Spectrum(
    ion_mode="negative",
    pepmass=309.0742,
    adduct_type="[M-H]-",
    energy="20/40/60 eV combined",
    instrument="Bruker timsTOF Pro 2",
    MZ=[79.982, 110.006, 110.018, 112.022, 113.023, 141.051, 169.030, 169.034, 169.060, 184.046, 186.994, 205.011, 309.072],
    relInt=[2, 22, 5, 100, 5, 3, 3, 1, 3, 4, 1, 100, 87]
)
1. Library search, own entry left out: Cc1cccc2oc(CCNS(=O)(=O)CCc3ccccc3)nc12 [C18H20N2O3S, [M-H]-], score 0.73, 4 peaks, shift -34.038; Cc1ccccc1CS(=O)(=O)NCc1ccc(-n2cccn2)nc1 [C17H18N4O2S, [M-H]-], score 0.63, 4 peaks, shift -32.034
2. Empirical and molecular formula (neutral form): C14H18N2O2S2
3. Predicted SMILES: c1(CCNS(=O)(=O)Cc2ccccc2C)ncc(C)s1
